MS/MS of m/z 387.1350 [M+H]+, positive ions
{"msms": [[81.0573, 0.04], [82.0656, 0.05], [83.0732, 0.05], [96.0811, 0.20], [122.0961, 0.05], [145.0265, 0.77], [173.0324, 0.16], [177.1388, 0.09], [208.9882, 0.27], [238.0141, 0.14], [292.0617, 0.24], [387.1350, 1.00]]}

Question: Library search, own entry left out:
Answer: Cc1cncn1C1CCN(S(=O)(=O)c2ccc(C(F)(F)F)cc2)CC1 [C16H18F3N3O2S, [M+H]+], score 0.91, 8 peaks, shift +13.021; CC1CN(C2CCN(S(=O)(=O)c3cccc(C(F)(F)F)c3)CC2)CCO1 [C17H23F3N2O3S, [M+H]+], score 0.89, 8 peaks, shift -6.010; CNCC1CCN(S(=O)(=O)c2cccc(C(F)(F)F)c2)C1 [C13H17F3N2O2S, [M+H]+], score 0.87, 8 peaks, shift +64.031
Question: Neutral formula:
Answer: C18H21F3N2O2S
Question: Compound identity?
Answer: 4-(2,5-dimethyl-1H-pyrrol-1-yl)-1-[4-(trifluoromethyl)benzenesulfonyl]piperidine
Question: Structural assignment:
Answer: Cc1ccc(C)n1C1CCN(S(=O)(=O)c2ccc(C(F)(F)F)cc2)CC1
Question: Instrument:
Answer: Bruker timsTOF Pro 2
Question: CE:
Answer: 20/40/60 eV combined
Question: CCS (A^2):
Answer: 188.8
